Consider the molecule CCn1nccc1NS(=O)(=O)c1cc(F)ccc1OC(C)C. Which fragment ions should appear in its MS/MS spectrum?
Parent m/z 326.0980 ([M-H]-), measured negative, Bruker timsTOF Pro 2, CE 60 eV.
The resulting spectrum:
| m/z | rel. int. |
|---|---|
| 82.0404 | 8 |
| 92.0257 | 46 |
| 94.0413 | 13 |
| 98.0170 | 7 |
| 110.0171 | 15 |
| 111.0249 | 44 |
| 126.0123 | 100 |
| 135.0243 | 18 |
| 149.0279 | 7 |
| 162.0358 | 7 |
| 171.9867 | 7 |
| 189.9986 | 6 |
Ion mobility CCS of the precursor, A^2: 169.1
